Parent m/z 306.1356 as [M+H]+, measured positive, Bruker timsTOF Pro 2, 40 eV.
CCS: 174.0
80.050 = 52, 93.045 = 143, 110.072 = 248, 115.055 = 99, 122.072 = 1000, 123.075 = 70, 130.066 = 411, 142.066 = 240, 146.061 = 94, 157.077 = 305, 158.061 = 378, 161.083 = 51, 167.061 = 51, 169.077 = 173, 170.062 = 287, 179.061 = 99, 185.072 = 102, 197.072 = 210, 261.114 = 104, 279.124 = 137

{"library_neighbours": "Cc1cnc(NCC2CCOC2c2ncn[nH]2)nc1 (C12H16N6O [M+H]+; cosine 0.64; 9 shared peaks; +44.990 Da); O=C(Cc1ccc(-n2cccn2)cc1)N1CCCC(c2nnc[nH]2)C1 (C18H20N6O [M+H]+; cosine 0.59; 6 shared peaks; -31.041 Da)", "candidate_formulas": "C17H15N5O (+2.2 ppm), C11H22F3NO3S (+3.5 ppm), C17H23NS2 (+3.7 ppm), C8H21ClFN5O4 (+5.6 ppm), C8H18F3N5O4 (-9.1 ppm); 30 CHNOPSFCl formulas within 10 ppm", "formula": "C17H15N5O", "smiles": "Cc1ccnc(N2CC(C#N)C3(C2)C(=O)Nc2ccccc23)n1"}
